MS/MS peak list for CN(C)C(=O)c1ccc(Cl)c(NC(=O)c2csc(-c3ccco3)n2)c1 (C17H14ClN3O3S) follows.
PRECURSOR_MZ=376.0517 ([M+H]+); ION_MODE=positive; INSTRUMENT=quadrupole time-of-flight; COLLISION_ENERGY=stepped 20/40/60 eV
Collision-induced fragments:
- 177.9969 (100)
- 106.0295 (40)
- 330.9950 (25)
- 376.0531 (23)
- 150.0017 (12)
- 295.0182 (4)
- 196.0073 (3)
- 358.0422 (2)
Ion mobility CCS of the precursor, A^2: 189.5
